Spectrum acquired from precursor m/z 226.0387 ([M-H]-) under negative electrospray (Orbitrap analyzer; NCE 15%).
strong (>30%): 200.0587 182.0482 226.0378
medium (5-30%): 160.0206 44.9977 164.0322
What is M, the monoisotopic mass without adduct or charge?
227.0462
Possible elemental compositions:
C9H10ClN3O2 (-0.8 ppm), C7H6FN5O3 (+2.2 ppm), C5H8F3N5S (+3.2 ppm); 6 CHNOPSFCl formulas within 5 ppm
Formula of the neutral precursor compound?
C9H10ClN3O2
What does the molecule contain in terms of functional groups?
carboxylic acid; pyrrolidine; pyrimidine; aryl chloride
Write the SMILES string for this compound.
O=C(O)c1nc(N2CCCC2)ncc1Cl
Molecule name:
5-chloro-2-(pyrrolidin-1-yl)pyrimidine-4-carboxylic acid
